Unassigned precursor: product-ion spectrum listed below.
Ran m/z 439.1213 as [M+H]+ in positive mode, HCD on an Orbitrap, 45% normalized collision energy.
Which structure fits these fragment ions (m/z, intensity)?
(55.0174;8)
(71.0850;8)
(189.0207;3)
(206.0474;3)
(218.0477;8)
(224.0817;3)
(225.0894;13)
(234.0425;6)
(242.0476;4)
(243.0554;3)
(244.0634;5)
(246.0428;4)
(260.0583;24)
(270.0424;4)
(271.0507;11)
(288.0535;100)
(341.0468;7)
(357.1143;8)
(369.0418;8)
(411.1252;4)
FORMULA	C19H23ClN4O4S
SMILES	Cc1nn2c(c1-c1ccc(Cl)c(S(=O)(=O)NCCC(C)C)c1)NC(=O)CCC2=O
